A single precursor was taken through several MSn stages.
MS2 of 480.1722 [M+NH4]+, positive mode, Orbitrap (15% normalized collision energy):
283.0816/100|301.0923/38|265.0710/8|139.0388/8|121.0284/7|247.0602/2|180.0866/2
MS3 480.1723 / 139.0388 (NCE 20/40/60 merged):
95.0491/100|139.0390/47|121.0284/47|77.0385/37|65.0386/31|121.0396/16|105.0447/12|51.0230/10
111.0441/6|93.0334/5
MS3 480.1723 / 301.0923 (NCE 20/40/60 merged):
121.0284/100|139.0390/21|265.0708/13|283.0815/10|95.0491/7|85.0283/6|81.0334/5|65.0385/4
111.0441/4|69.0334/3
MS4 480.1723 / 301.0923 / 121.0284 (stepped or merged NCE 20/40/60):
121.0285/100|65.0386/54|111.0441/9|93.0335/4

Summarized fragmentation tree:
C19H30NO13+, minus C12H23NO10 gives C7H7O3+
C19H30NO13+, minus C6H13NO5 gives C13H17O8+, minus C6H12O6 gives C7H5O2+
{"formula": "C19H26O13", "class": "Organooxygen compounds / Carbohydrates and carbohydrate conjugates", "smiles": "O=C(OCC1OC(OC2(CO)OC(CO)C(O)C2O)C(O)C(O)C1O)c1ccc(O)cc1", "main_family": "Bignoniaceae"}
